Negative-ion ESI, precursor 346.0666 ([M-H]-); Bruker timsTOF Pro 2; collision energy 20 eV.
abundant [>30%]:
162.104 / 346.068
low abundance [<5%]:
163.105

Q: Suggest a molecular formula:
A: C15H18BrN5
Q: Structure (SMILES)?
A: Cc1nc2c(c(NCc3cc(Br)cnc3N)n1)CCCC2
